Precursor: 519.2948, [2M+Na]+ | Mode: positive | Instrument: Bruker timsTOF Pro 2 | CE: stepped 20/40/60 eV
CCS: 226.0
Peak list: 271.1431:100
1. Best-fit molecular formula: C14H20N2O2
2. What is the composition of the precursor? C28H40N4NaO4+
